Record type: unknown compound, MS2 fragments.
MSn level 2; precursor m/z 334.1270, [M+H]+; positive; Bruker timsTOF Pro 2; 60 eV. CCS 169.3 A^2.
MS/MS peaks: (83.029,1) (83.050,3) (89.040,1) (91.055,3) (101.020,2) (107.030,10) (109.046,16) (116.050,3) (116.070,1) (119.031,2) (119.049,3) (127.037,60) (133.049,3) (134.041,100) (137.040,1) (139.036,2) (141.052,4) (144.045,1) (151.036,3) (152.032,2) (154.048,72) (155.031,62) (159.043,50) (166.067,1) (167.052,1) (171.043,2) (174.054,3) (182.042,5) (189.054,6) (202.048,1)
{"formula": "C15H18F3NO4", "rdbe": "6", "groups": "amide; alcohol; methoxy; benzene ring; trifluoromethyl", "smiles": "COC(C(=O)NC1CCOCC1O)c1ccccc1C(F)(F)F"}
